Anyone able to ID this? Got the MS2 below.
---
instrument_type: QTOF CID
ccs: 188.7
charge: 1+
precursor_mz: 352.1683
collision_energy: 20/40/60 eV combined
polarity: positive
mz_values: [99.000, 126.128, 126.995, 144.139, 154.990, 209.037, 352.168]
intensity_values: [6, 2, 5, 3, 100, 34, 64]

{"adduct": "[M+H]+", "formula": "C19H26ClNO3", "groups": "amide; alcohol; benzene ring; pyrrolidine; aryl chloride", "smiles": "C(CC)C1(CO)CCN(C(=O)c2ccc(OC3CCC3)cc2Cl)C1"}
